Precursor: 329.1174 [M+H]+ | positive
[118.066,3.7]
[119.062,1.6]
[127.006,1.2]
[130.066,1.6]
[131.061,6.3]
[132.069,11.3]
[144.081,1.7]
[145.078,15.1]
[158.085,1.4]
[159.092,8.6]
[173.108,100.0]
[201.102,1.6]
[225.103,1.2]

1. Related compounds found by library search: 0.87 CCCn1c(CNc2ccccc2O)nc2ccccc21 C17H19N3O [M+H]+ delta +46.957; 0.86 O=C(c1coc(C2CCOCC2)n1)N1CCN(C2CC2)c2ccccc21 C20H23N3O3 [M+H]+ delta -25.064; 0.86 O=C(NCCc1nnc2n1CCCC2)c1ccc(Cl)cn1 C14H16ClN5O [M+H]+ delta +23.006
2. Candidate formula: C17H17ClN4O
3. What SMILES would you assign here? Cc1ncc(Cl)c(C(=O)N2CCN(C3CC3)c3ccccc32)n1
4. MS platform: Bruker timsTOF Pro 2
5. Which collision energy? 40 eV
6. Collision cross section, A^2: 172.2
